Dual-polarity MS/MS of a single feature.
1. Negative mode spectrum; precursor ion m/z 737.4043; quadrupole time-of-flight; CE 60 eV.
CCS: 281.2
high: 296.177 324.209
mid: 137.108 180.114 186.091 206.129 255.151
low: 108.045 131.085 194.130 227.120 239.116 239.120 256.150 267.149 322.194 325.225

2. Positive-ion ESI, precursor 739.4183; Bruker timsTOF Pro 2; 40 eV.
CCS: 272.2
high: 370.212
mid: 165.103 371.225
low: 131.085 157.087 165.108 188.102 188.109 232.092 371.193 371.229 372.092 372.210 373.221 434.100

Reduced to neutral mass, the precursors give 369.2058 from 737.4043 as [2M-H]-, 369.2055 from 739.4183 as [2M+H]+.
Formula	C21H27N3O3
Fragments	from the [2M+H]+ precursor, 370.212 C21H28N3O3+, 188.109 C12H14NO+, 165.103 C9H13N2O+
Smiles	CCn1cc(C(=O)N2CCC(C(=O)O)(c3ccccc3)CC2)c(C(C)C)n1
